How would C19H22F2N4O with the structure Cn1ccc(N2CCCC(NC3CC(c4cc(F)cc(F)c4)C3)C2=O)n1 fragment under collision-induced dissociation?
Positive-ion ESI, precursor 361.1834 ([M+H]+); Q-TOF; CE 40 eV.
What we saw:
peak_mz:108.0560, RelativeIntensity:4, ann:C5H6N3+; peak_mz:127.0358, RelativeIntensity:17, ann:C7H5F2+; peak_mz:147.0614, RelativeIntensity:2; peak_mz:148.0875, RelativeIntensity:2, ann:C8H10N3+; peak_mz:150.1030, RelativeIntensity:100, ann:C8H12N3+; peak_mz:162.1029, RelativeIntensity:3, ann:C9H12N3+; peak_mz:167.0671, RelativeIntensity:22, ann:C10H9F2+; peak_mz:175.0983, RelativeIntensity:5, ann:C9H11N4+; peak_mz:177.1142, RelativeIntensity:3; peak_mz:203.1295, RelativeIntensity:9, ann:C11H15N4+; peak_mz:236.1246, RelativeIntensity:21, ann:C14H16F2N+; peak_mz:343.1737, RelativeIntensity:5, ann:C19H21F2N4+
